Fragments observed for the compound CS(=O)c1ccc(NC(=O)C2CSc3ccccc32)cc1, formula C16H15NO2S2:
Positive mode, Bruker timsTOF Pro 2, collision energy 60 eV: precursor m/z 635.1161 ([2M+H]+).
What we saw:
#m/z (Th), RelativeIntensity, Ion
91.0540, 0.02, C7H7+
93.0579, 0.03, C6H7N+
124.0231, 0.03, C6H6NS+
135.0263, 1.00, C8H7S+
139.0452, 0.31, C7H9NS+
141.0247, 0.14, C6H7NOS+
156.0482, 0.78, C7H10NOS+
163.0230, 0.10, 
318.0613, 0.17, C16H16NO2S2+
